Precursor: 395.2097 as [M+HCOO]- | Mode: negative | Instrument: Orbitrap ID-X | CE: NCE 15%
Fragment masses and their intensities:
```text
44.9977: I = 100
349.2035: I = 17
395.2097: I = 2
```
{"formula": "C21H26N4O", "precursor_ion": "C22H27N4O3-", "rdbe": "11", "smiles": "O=C(NCc1cccc(Cn2cnc3ccccc32)c1)C(N)C(C)(C)C"}
